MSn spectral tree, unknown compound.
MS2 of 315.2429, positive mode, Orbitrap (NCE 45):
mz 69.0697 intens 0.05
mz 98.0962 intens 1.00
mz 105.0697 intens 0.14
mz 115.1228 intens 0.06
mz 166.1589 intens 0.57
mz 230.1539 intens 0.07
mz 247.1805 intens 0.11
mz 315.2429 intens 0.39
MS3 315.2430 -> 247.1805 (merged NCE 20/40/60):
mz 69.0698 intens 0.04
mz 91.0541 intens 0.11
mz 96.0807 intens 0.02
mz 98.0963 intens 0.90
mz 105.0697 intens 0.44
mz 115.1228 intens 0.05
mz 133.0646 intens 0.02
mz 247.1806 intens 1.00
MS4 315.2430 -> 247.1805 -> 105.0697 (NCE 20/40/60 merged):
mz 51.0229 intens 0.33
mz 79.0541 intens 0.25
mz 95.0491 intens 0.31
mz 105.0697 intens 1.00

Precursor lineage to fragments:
C20H31N2O+ -(C5H8)-> C15H23N2O+ -(C7H14N2O)-> C8H9+
{"adduct": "[M+H]+", "formula": "C20H30N2O", "smiles": "O=C(CCc1ccccc1)NCC1CCN(C2CCCC2)CC1"}
